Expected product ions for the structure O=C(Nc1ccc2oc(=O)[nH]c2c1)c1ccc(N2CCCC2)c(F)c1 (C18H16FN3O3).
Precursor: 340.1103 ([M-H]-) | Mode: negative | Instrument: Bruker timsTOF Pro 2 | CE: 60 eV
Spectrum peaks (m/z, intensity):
148.0279/100%
175.0154/32%
120.0328/5%
134.0249/4%
119.0250/2%
270.0441/2%
159.0189/2%
